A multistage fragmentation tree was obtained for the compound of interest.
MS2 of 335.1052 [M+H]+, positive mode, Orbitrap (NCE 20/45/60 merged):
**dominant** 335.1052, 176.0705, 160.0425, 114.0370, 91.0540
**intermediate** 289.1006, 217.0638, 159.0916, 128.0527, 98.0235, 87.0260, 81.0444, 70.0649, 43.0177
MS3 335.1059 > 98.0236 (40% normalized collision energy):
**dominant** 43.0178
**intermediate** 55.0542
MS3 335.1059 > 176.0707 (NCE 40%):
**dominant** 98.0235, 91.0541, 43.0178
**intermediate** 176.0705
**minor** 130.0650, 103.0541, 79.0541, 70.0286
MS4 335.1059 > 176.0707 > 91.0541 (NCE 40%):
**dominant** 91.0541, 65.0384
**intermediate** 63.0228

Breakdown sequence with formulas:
C16H19N2O4S+ -(C12H15NO2S)-> C4H4NO2+
C16H19N2O4S+ -(C6H9NO2S)-> C10H10NO2+ -(C3H3NO2)-> C7H7+
- Which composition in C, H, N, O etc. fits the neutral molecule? C16H18N2O4S
- What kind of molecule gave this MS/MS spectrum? Amino acids, peptides, and analogues
- So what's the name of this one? penicillin g
- Write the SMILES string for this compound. CC1(C)SC2C(NC(=O)Cc3ccccc3)C(=O)N2C1C(=O)O
